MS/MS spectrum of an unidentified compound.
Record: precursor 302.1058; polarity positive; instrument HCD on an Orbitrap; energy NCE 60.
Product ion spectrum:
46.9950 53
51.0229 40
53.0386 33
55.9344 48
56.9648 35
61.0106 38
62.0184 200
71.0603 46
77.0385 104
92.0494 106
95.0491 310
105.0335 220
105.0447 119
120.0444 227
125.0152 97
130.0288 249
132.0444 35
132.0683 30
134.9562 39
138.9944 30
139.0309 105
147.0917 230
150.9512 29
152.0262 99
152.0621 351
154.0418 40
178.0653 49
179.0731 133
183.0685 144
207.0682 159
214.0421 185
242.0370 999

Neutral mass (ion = [M+H]+): 302.1058 - 1.0073 = 301.0985 Da.
Accurate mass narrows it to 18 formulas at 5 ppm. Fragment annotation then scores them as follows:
C11H13F2N5O3 -0.4 ppm, 82%
C16H16ClN3O +1.1 ppm, 90%
C15H16N3O2P +1.7 ppm, 90%
C12H17FN3O3P -2.1 ppm, 65%
No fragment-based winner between C16H16ClN3O and C15H16N3O2P; C16H16ClN3O is assigned (+1.1 ppm, RDBE 10).
Explaining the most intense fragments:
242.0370 C14H9ClNO+, loss of C2H8N2
214.0421 C13H9ClN+, loss of C3H8N2O
183.0685 C9H12ClN2+, loss of C7H5NO
179.0731 C13H9N+, loss of C3H8ClN2O
147.0917 C9H11N2+, loss of C7H6ClNO
130.0288 C8H4NO+, loss of C8H13ClN2
120.0444 C7H6NO+, loss of C9H11ClN2
105.0447 C6H5N2+, loss of C10H12ClNO
105.0335 C7H5O+, loss of C9H12ClN3; benzoyl
Which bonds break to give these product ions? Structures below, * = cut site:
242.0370 *C(=O)c1ccccc1NC(*)c1ccccc1Cl
214.0421 *c1ccccc1NC(*)c1ccccc1Cl
183.0685 *C(c1ccccc1Cl)N(C)N(*)C
130.0288 *c1ccccc1C(=O)N(*)C
Structure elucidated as CN1C(=O)c2ccccc2NC(c2ccccc2Cl)N1C; its formula is C16H16ClN3O.
